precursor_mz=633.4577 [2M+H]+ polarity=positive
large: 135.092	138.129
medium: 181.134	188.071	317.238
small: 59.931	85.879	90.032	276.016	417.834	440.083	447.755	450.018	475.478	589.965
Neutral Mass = 316.2263
Formula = C18H28N4O
Fragments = 181.134 C10H17N2O+; 138.129 C9H16N+; 135.092 C8H11N2+
Groups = amide; secondary amine; piperidine; pyrazole
Smiles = Cn1nc(C2CC2)cc1CNC(=O)C1NCCC2CCCCC21
Name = N-[(3-cyclopropyl-1-methyl-1H-pyrazol-5-yl)methyl]-decahydroisoquinoline-1-carboxamide
Instrument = Bruker timsTOF Pro 2
Collision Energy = 60 eV
Ccs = 246.1
